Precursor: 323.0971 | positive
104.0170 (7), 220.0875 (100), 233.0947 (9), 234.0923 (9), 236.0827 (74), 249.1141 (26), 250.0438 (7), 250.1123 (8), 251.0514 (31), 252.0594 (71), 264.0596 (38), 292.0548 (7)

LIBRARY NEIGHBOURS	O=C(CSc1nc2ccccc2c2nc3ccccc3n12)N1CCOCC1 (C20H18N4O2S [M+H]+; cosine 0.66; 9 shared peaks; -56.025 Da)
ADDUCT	[M+H]+
NEUTRAL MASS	322.0888
FORMULA	C17H14N4OS
NEUTRAL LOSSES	CH5N (methylamine) to 292.0548
GROUPS	amide; thioether; benzene ring; imidazole; pyrimidine
SMILES	CNC(=O)CSc1nc2ccccc2c2nc3ccccc3n12
INSTRUMENT	Bruker timsTOF Pro 2
COLLISION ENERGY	40 eV
CCS	171.7
